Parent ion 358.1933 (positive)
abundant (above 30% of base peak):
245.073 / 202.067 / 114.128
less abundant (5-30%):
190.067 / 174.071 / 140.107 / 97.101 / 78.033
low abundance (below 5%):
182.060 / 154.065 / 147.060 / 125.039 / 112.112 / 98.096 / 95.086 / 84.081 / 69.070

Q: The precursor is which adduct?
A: [M+H]+
Q: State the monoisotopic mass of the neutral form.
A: 357.1853
Q: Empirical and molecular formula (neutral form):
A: C20H24FN3O2
Q: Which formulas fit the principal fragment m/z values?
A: 245.073 C13H10FN2O2+; 202.067 C12H9FNO+; 174.071 C11H9FN+; 140.107 C8H14NO+; 114.128 C7H16N+
Q: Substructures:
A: urea; benzene ring; pyridine; aryl fluoride
Q: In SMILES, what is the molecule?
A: CC1CCCN(C(=O)NCc2ccc(Oc3cccnc3)c(F)c2)CC1
Q: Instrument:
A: Bruker timsTOF Pro 2
Q: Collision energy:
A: 40 eV
Q: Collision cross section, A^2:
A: 193.6
